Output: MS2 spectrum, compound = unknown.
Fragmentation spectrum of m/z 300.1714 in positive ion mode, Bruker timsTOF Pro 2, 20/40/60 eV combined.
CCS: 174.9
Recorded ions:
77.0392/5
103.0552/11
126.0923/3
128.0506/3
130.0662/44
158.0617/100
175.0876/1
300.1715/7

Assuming [M+H]+, what neutral mass results? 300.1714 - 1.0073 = 299.1641 Da.
There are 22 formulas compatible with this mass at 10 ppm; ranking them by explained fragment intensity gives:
C17H21N3O2 +2.5 ppm, 100%
C8H23FN7O2P +2.1 ppm, 90%
C12H22ClN7 +5.4 ppm, 69%
We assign C17H21N3O2, which fits the MS/MS peaks best (+2.5 ppm; RDBE = 9).
Working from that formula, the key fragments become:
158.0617 C10H8NO+, loss of C7H14N2O
130.0662 C9H8N+, loss of C8H14N2O2
128.0506 C9H6N+, loss of C8H16N2O2
77.0392 C6H5+, loss of C11H17N3O2; phenyl
Assign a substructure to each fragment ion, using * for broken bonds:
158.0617 *C(=O)c1cccc2c1ccn2C
130.0662 *c1cccc2c1ccn2C
128.0506 *c1cccc2c1ccn2C
Name: 1-(1-methyl-1H-indole-4-carbonyl)-N-(oxolan-3-yl)azetidin-3-amine; Formula: C17H21N3O2; SMILES: Cn1ccc2c(C(=O)N3CC(NC4CCOC4)C3)cccc21
Be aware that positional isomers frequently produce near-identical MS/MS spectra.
